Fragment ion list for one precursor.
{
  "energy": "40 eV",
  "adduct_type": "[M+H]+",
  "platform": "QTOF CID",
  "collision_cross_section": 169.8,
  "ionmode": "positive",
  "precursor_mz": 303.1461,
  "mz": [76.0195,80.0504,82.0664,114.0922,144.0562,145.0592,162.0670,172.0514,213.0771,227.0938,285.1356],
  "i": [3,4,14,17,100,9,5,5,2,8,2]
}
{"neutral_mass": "302.1379", "precursor_ion": "C15H19N4O3+", "fragments": "144.0562 C8H6N3+, 114.0922 C6H12NO+, 82.0664 C5H8N+", "formula": "C15H18N4O3", "rdbe": "9", "groups": "amide, alcohol, methoxy, pyridine, pyrrolidine, pyrazole", "smiles": "COC1CC(CO)N(C(=O)c2cc(-n3cccn3)ccn2)C1"}
